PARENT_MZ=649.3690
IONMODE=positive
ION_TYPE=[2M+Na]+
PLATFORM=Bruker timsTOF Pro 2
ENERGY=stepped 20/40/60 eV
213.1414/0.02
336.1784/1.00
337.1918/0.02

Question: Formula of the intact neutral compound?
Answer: C17H23N5O
